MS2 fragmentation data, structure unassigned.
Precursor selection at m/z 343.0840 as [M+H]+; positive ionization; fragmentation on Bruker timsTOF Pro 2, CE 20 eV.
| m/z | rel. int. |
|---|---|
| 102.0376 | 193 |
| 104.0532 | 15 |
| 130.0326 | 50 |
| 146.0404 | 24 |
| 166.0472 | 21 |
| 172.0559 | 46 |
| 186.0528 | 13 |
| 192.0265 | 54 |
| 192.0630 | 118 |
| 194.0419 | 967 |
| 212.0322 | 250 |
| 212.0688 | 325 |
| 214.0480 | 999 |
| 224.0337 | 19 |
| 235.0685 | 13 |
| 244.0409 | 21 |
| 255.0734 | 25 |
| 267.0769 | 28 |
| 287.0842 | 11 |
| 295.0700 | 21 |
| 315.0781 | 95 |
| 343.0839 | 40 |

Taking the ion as [M+H]+, the neutral mass is 343.0840 - 1.0073 = 342.0767 Da.
formula_candidates=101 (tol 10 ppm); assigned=C14H13F3N4OS; error=+1.5 ppm; rdbe=9
The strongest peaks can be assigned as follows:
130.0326 C5H8NOS+, loss of C9H6F3N3
102.0376 C4H8NS+, loss of C10H6F3N3O
Which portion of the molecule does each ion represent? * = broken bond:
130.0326 *C(=O)N1CCSCC1
102.0376 *N1CCSCC1
In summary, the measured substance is O=C(c1cn(-c2ccccc2C(F)(F)F)nn1)N1CCSCC1, of composition C14H13F3N4OS.
